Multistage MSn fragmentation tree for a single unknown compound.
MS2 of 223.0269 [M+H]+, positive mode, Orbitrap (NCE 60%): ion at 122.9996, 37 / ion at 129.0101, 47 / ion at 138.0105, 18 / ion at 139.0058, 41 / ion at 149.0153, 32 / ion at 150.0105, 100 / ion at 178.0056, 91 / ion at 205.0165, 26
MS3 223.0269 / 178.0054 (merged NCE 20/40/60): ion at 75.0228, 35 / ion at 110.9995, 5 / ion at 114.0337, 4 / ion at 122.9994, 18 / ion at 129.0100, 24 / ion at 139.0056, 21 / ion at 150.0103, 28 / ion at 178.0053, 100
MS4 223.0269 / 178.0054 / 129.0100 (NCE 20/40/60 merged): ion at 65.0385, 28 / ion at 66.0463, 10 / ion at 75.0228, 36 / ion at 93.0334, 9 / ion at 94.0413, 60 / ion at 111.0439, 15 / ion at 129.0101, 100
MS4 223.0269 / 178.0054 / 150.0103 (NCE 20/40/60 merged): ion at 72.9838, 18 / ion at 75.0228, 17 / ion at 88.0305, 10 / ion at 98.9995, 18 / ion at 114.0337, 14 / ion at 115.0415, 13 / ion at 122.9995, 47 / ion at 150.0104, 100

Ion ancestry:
C10H8ClN2O2+, minus CH3NO gives C9H5ClNO+, minus CO gives C8H5ClN+
- Formula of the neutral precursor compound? C10H7ClN2O2
- Please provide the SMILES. O=C(O)c1cn[nH]c1-c1cccc(Cl)c1
- Name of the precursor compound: 5-(3-chlorophenyl)-1H-pyrazole-4-carboxylic acid
